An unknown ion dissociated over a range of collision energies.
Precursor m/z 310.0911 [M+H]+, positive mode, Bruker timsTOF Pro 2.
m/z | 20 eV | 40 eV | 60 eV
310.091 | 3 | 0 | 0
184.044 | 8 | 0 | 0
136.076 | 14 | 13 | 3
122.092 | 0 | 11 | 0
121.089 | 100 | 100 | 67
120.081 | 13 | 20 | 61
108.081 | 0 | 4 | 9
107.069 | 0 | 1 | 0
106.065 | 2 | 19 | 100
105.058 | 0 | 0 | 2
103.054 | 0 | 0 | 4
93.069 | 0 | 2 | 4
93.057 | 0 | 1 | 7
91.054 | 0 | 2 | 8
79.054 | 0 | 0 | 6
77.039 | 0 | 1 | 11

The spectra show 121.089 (C8H11N+) as the strongest signal at low energy, with 106.065 (C7H8N+) taking its place at high energy.
Question: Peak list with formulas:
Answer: 121.089 C8H11N+; 120.081 C8H10N+; 106.065 C7H8N+; 77.039 C6H5+
Question: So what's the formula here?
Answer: C15H16FNO3S
Question: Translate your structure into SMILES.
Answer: COc1ccc(F)cc1S(=O)(=O)Nc1cc(C)cc(C)c1
